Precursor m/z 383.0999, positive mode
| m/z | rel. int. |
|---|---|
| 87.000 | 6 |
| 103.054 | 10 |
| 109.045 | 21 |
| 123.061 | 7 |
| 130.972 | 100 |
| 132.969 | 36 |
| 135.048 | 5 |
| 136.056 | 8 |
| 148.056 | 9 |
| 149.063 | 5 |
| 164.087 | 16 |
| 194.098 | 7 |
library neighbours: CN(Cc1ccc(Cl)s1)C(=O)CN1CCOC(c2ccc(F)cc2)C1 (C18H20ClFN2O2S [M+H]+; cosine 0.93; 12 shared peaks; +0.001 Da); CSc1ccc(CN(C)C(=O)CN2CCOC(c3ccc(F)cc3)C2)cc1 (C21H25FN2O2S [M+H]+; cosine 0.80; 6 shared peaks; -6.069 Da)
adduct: [M+H]+
candidate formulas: C17H19ClN2O6 (-1.4 ppm), C18H20ClFN2O2S (+2.1 ppm), C12H15FN10S2 (+5.1 ppm), C23H20ClFS (-8.4 ppm), C13H23N2O7PS (-9.8 ppm); 175 CHNOPSFCl formulas within 10 ppm
formula: C18H20ClFN2O2S
fragments: 164.087 C10H11FN+, 148.056 C9H7FN+, 130.972 C5H4ClS+, 109.045 C7H6F+, 103.054 C8H7+
smiles: CN(Cc1ccc(Cl)s1)C(=O)CN1CCOC(c2ccccc2F)C1
name: N-[(5-chlorothiophen-2-yl)methyl]-2-[2-(2-fluorophenyl)morpholin-4-yl]-N-methylacetamide
instrument: Bruker timsTOF Pro 2
collision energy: 60 eV
ccs: 190.6
